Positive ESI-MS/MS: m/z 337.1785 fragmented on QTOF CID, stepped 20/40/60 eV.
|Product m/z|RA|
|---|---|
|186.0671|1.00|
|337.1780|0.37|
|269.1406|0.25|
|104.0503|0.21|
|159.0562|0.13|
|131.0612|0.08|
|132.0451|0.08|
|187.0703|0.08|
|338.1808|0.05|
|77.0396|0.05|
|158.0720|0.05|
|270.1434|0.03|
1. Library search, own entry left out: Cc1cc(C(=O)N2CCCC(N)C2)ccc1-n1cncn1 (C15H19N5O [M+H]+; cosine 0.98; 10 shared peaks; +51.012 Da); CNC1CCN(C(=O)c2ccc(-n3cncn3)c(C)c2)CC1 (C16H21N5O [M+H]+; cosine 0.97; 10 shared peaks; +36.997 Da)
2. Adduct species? [M+H]+
3. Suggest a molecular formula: C18H20N6O
4. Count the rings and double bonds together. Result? 12
5. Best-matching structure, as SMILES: Cc1cc(C(=O)N2CCCC(n3cccn3)C2)ccc1-n1cncn1
